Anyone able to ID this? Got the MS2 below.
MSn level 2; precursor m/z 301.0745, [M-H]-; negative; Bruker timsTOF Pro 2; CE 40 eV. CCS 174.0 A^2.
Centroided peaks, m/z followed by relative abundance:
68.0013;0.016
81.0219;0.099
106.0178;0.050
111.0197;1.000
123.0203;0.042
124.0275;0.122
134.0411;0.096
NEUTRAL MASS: 302.0815
PRECURSOR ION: C14H10FN4O3-
FRAGMENTS: 124.0275 C5H4N2O2-; 111.0197 C4H3N2O2-; 106.0178 C5H2N2O-
FORMULA: C14H11FN4O3
RDBE: 11
GROUPS: benzene ring; pyrimidine; aryl fluoride
SMILES: O=c1ccn(Cc2nc(Cc3cccc(F)c3)no2)c(=O)[nH]1
